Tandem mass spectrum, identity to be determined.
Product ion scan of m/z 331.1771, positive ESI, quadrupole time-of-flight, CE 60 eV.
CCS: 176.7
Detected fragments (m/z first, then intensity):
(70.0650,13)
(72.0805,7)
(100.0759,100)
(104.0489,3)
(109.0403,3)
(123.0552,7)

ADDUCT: [M+H]+
NEUTRAL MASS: 330.1692
PRECURSOR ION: C17H23N4O3+
FRAGMENTS: 123.0552 C6H7N2O+, 100.0759 C5H10NO+, 72.0805 C4H10N+, 70.0650 C4H8N+
DIAGNOSTIC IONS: 100.0759 = methylene-morpholinium
FORMULA: C17H22N4O3
RDBE: 9
GROUPS: amide; tertiary amine; benzene ring; morpholine; pyrazole
SMILES: Cc1c(NC(=O)CN2CCOCC2)c(=O)n(-c2ccccc2)n1C
